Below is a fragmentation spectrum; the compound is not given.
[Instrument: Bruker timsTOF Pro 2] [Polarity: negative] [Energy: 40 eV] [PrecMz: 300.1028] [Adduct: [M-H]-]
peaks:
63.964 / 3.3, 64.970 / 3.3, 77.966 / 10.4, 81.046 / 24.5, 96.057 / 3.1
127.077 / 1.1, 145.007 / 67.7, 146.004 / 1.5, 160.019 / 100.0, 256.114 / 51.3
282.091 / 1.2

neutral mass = 301.1096
fragments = 256.114 C11H18N3O2S-; 160.019 C4H6N3O2S-; 145.007 C4H5N2O2S-
neutral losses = CO2 (carbon dioxide) to 256.114
formula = C12H19N3O4S
rdbe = 5
groups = carboxylic acid, sulfonamide, piperidine, pyrazole
smiles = Cn1nccc1S(=O)(=O)N1CCCCC1CCC(=O)O
name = 3-{1-[(1-methyl-1H-pyrazol-5-yl)sulfonyl]piperidin-2-yl}propanoic acid
